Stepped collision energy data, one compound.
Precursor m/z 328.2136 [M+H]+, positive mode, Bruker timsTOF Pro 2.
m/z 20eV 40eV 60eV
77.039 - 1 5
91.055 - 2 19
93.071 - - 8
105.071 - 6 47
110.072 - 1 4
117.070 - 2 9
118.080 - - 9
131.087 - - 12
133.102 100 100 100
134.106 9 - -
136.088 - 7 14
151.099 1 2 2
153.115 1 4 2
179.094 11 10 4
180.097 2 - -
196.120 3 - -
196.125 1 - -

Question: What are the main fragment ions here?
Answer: 179.094 C8H11N4O+; 136.088 C7H10N3+; 133.102 C10H13+; 131.087 C10H11+; 105.071 C8H9+; 91.055 C7H7+
Question: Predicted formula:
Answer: C18H25N5O
Question: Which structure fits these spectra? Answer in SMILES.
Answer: Cc1cc(C)c(CNC(=O)N2CCC(c3nnc[nH]3)CC2)c(C)c1
